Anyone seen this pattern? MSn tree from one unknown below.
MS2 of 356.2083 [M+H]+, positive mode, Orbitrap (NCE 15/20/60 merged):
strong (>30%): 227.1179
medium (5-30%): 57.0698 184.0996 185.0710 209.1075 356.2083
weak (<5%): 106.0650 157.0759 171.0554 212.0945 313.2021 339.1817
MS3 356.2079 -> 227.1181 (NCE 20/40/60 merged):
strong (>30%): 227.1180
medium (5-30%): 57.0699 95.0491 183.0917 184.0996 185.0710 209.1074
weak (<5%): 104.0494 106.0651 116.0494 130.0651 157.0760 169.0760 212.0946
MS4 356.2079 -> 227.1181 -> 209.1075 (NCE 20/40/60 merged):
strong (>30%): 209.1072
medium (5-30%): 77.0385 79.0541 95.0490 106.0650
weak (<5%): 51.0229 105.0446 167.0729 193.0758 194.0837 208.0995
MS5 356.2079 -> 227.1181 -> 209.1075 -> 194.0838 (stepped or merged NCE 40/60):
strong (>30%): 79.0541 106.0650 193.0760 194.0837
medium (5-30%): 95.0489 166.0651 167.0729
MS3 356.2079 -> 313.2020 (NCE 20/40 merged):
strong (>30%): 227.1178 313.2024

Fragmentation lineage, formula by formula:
C19H26N5O2+ -(C5H11N3O)-> C14H15N2O+ -(H2O)-> C14H13N2+ -(CH3)-> C13H10N2+
C19H26N5O2+ -(CHNO)-> C18H25N4O+
- Give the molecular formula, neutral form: C19H25N5O2
- What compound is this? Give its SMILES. CC(C)(C)c1nn(-c2ccccc2)cc1C(=O)NC1CCN(C(N)=O)C1
